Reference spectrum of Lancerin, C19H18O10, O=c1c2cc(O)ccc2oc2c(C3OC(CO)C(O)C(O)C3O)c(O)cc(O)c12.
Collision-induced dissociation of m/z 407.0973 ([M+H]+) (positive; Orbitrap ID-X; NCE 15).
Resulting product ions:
strong (>30%): 287.056 [C15H11O6+] 257.045 [C14H9O5+] 311.056 [C17H11O6+]
medium (5-30%): 341.067 [C18H13O7+] 353.066 [C19H13O7+] 371.077 [C19H15O8+] 389.089 [C19H17O9+] 269.045 [C15H9O5+] 245.045 [C13H9O5+] 323.055 [C18H11O6+] 407.101 [C19H19O10+]
